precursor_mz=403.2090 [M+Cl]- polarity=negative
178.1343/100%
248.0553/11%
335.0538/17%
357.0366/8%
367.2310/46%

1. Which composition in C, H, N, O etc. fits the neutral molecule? C19H30F2N4O
2. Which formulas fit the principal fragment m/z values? 367.2310 C19H29F2N4O-
3. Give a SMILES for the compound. Cc1cn(C2CCCCC2)nc1NC(=O)NC(C)C1CCC(F)(F)CC1
4. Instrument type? Orbitrap ID-X
5. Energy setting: NCE 30%
